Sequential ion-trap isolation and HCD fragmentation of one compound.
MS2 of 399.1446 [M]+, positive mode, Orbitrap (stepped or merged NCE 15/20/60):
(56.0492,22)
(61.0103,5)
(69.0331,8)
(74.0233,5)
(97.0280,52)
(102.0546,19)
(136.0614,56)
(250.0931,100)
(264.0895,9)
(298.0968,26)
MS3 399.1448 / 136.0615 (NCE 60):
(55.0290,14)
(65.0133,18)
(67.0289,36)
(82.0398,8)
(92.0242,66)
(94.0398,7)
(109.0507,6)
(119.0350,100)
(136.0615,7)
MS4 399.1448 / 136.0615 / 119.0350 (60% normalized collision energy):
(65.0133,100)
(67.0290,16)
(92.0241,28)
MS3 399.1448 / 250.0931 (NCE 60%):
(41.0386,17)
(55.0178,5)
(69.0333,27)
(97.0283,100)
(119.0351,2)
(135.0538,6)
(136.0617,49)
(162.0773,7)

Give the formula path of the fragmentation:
C15H23N6O5S+, minus C10H17NO5S gives C5H6N5+, minus H3N gives C5H3N4+
C15H23N6O5S+, minus C5H11NO2S gives C10H12N5O3+
FORMULA: C15H23N6O5S+
NP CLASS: Carbohydrates; Nucleosides; Purine nucleos(t)ides
SMILES: C[S+](CCC(N)C(=O)O)CC1OC(n2cnc3c(N)ncnc32)C(O)C1O
NAME: S-adenosyl-L-methionine
